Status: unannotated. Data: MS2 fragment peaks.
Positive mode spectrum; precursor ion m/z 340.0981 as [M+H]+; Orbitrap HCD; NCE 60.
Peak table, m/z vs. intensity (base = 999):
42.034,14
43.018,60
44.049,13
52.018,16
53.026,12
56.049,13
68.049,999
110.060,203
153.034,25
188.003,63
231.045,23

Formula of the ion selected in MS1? C16H20Cl2N3O+
Calculated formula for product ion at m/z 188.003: C8H8Cl2N+
Formula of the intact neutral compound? C16H19Cl2N3O
Top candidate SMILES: Cc1noc(C)c1CN1CCN(c2cccc(Cl)c2Cl)CC1
